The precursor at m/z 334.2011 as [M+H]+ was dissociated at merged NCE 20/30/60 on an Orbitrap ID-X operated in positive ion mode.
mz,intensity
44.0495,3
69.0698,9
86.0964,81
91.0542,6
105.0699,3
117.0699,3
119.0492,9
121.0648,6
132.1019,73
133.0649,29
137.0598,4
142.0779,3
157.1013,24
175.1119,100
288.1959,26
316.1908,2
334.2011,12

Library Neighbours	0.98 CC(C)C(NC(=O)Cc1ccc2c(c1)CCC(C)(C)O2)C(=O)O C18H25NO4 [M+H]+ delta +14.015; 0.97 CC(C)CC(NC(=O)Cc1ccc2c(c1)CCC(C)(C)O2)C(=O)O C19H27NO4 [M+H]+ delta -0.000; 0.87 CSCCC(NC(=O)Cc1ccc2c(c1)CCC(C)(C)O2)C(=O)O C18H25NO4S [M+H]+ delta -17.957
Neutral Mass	333.1940
Formula	C19H27NO4
Diagnostic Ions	91.0542 = benzyl/tropylium; 86.0964 = leucine/isoleucine immonium
Class	Organic acids and derivatives / Carboxylic acids and derivatives
Smiles	c1cc(CC(=O)NC(C(=O)O)C(C)CC)cc2c1OC(C)(C)CC2
